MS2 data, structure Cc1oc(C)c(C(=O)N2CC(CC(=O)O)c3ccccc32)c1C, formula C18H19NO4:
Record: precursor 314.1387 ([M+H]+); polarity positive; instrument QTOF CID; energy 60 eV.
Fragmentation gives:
BIG PEAKS | 95.0500 [C6H7O+]	130.0660 [C9H8N+]	137.0606 [C8H9O2+]
MID-SIZE PEAKS | 91.0549 [C7H7+]	103.0544 [C8H7+]	109.0657 [C7H9O+]	115.0554 [C9H7+]	117.0583 [C8H7N+]	118.0659 [C8H8N+]	158.0604 [C10H8NO+]
SMALL PEAKS | 65.0399 [C5H5+]	67.0551 [C5H7+]	79.0560 [C6H7+]	81.0715 [C6H9+]	131.0492 [C9H7O+]	154.0640
Ion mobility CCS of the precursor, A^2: 249.9
